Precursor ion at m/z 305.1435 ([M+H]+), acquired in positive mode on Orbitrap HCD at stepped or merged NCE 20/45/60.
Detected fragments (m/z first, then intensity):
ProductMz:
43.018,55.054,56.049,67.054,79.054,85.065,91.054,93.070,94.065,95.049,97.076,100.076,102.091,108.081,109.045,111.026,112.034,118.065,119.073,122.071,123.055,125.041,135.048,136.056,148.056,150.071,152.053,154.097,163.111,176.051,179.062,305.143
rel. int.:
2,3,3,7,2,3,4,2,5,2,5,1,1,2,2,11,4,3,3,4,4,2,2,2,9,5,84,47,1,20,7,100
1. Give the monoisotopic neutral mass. 304.1358
2. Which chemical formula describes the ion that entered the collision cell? C15H21N4OS+
3. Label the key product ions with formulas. 154.097 C7H12N3O+; 152.053 C8H10NS+; 123.055 C6H7N2O+; 122.071 C6H8N3+; 97.076 C5H9N2+
4. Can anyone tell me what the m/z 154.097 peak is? C7H12N3O+
5. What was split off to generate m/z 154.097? C8H9NS
6. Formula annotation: C15H20N4OS
7. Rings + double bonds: 8
8. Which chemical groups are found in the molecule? methoxy, aniline nitrogen, thiazole, pyrimidine
9. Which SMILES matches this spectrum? COc1nc(C)cc(N(C)Cc2nc3c(s2)CCCC3)n1
